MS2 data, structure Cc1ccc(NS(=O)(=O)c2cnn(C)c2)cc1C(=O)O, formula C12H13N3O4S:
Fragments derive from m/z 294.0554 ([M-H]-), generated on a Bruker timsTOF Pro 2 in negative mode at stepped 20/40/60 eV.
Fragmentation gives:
79.031  7 C4H3N2-, 81.047  17 C4H5N2-, 104.051  3 C7H6N-, 105.059  7 C7H7N-, 106.067  100 C7H8N-, 142.993  10 C4H3N2O2S-, 144.000  5 C4H4N2O2S-, 145.008  20 C4H5N2O2S-, 169.021  3 C7H7NO2S-, 170.029  25 C7H8NO2S-, 223.055  18, 250.066  5 C11H12N3O2S-, 294.057  42 C12H12N3O4S-
CCS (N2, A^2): 159.7
